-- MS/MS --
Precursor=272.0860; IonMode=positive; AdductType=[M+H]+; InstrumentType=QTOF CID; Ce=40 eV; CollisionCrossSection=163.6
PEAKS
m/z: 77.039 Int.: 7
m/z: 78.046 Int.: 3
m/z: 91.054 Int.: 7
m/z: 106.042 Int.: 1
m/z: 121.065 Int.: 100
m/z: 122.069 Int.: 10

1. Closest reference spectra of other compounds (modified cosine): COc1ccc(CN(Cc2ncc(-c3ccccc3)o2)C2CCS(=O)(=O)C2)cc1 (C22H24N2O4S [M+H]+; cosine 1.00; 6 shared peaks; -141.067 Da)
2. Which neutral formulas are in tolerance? C9H16F2NO4P (+0.8 ppm), C9H8F3N7 (-2.2 ppm), C14H13N3OS (+2.9 ppm), C10H13N3O6 (-6.3 ppm), C6H9F4N7O (-6.4 ppm); 27 CHNOPSFCl formulas within 10 ppm
3. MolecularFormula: C14H13N3OS
4. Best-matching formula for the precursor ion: C14H14N3OS+
5. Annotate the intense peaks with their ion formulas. 121.065 C8H9O+; 91.054 C7H7+; 78.046 C6H6+; 77.039 C6H5+
6. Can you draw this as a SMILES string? COc1ccc(CNc2ncnc3ccsc23)cc1
